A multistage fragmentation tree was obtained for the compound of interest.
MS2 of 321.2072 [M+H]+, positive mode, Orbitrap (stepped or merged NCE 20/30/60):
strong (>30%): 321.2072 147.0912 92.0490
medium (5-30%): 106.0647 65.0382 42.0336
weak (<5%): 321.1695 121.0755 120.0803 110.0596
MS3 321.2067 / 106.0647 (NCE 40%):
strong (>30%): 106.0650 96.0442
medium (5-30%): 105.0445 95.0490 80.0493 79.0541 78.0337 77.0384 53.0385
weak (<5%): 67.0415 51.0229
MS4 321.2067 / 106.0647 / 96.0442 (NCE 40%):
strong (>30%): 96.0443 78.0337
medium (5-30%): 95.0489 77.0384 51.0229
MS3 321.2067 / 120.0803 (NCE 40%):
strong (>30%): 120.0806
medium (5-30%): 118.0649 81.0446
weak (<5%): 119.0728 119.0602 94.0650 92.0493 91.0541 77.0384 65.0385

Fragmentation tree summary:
C20H25N4+, minus C13H17N3 gives C7H8N+
C20H25N4+, minus C12H15N3 gives C8H10N+
FORMULA	C20H24N4
SMILES	CC(C)(C)c1nc2ccccc2n1C1CN(Cc2cccnc2)C1
